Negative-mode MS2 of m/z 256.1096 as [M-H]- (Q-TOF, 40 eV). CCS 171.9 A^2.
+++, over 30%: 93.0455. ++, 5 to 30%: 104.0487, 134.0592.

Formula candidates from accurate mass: C6H17ClFN7O (+0.6 ppm), C14H15N3O2 (+1.7 ppm), C12H20NO3P (-4.7 ppm), C9H21FNO4P (-9.1 ppm), C10H21ClFNO3 (-9.8 ppm); 17 CHNOPSFCl formulas within 10 ppm
Neutral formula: C14H15N3O2
Formula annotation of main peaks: 134.0592 C8H8NO-, 104.0487 C7H6N-, 93.0455 C5H5N2-
Inferred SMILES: O=C(Nc1ccncc1)NC(CO)c1ccccc1
Assigned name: 1-(2-hydroxy-1-phenylethyl)-3-(pyridin-4-yl)urea
